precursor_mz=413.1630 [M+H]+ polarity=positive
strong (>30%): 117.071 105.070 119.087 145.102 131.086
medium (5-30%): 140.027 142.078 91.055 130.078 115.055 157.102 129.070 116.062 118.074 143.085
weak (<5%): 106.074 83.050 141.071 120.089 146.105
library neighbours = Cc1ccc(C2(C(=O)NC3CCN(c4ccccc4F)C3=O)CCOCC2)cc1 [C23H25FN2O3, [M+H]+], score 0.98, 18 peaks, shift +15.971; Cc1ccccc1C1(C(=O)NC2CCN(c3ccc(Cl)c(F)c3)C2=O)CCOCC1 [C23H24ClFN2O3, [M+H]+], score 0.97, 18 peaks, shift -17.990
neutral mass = 412.1554
formula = C23H25ClN2O3
fragments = 145.102 C11H13+; 131.086 C10H11+; 119.087 C9H11+; 117.071 C9H9+; 105.070 C8H9+
smiles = Cc1ccc(C2(C(=O)NC3CCN(c4cccc(Cl)c4)C3=O)CCOCC2)cc1
instrument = Bruker timsTOF Pro 2
collision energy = 60 eV
ccs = 204.5
